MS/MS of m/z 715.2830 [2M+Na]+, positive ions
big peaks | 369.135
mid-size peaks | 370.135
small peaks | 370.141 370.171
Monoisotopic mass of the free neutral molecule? 346.1463
Formula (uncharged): C17H22N4O2S
Instrument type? Bruker timsTOF Pro 2
Energy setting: stepped 20/40/60 eV
Collision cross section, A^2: 256.4
